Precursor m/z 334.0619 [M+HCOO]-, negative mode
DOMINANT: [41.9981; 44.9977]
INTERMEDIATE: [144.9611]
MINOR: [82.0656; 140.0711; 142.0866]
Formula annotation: C13H17Cl2NO2. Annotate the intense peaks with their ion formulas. 144.9611 C6H3Cl2-, 41.9981 CNO-. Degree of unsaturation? 5. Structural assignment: c1(Cl)cc(Cl)cc(C(=O)NC(CO)CC(C)C)c1. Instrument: Orbitrap ID-X. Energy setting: NCE 60.
